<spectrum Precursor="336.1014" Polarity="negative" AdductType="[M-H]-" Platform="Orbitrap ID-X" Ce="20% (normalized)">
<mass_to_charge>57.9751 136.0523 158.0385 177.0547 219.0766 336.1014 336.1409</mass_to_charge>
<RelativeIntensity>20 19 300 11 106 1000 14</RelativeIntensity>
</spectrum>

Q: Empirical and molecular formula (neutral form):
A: C15H19N3O4S
Q: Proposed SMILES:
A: CCOCc1nnc(NC(=O)Cc2ccc(OC)c(OC)c2)s1
